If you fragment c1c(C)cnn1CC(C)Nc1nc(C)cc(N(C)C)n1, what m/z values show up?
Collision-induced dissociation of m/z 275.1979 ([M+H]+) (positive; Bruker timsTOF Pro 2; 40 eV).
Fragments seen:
95.0611 ... 5 <C5H7N2+>
107.0610 ... 4 <C6H7N2+>
109.0770 ... 4 <C6H9N2+>
123.0801 ... 19 <C6H9N3+>
136.0878 ... 10 <C7H10N3+>
152.1065 ... 4 <C7H12N4+>
152.1191 ... 2 <C8H14N3+>
153.1141 ... 6 <C7H13N4+>
176.1188 ... 2 <C10H14N3+>
177.1142 ... 15 <C9H13N4+>
193.1457 ... 100 <C10H17N4+>
Ion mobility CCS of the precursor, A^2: 166.2
